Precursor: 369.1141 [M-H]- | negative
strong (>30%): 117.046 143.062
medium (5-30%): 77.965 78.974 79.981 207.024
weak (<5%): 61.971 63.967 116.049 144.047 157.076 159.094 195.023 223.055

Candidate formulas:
C17H18N6O2S (+0.5 ppm), C13H24ClFN4O3S (-7.5 ppm), C14H19ClF4N4O (+8.2 ppm); 119 CHNOPSFCl formulas within 10 ppm
Which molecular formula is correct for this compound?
C17H18N6O2S
SMILES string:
c1c(S(N)(=O)=O)ccc2c1CC(C)N2Cc1nnnn1-c1ccccc1
State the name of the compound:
2-methyl-1-[(1-phenyl-1H-1,2,3,4-tetrazol-5-yl)methyl]-2,3-dihydro-1H-indole-5-sulfonamide
Instrument:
Bruker timsTOF Pro 2
Which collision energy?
60 eV
Collision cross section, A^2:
181.1
